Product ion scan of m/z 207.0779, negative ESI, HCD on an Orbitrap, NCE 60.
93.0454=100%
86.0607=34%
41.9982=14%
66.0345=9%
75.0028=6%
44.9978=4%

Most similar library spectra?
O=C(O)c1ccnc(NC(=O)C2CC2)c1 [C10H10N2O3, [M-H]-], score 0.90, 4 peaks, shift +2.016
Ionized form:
[M-H]-
Q: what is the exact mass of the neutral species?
208.0848
Anyone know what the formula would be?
C10H12N2O3
Can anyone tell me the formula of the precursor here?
C10H11N2O3-
Major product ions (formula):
93.0454 C5H5N2-; 86.0607 C4H8NO-; 66.0345 C4H4N-; 44.9978 CHO2-; 41.9982 CNO-
Indicative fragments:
41.9982 = cyanate
Which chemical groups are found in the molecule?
carboxylic acid; amide; pyridine
Title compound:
2-isobutyramidoisonicotinic acid
Output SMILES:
CC(C)C(=O)Nc1cc(C(=O)O)ccn1
